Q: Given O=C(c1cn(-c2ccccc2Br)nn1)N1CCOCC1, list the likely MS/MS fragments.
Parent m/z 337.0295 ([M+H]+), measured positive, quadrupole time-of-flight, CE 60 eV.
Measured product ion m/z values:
Ion m/z	intensity	Annotation
89.0386	0.15
90.0465	0.23
114.0346	0.20
115.0422	0.66
115.0545	0.16
117.0577	1.00
130.0653	0.12
143.0370	0.27	C7H3N4+
144.0433	0.17
144.0693	0.12
145.0526	0.33	C7H5N4+
154.9489	0.13	C6H4Br+
193.9604	0.26
Collision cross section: 165.7
